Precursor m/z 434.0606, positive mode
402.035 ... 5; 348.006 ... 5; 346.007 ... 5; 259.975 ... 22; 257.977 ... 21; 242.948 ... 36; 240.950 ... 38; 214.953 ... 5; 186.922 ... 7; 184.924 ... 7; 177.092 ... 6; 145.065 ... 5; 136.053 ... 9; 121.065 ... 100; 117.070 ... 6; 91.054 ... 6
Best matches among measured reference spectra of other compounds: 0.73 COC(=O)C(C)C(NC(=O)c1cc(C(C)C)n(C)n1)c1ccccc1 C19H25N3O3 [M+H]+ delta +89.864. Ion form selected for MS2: [M+H]+. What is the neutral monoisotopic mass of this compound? 433.0525. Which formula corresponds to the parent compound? C20H20BrNO5. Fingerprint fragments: 91.054 = benzyl/tropylium. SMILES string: COC(=O)C(C)C(NC(=O)c1cc(Br)c2c(c1)OCCO2)c1ccccc1. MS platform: Bruker timsTOF Pro 2. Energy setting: 20/40/60 eV combined. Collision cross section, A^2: 194.1.
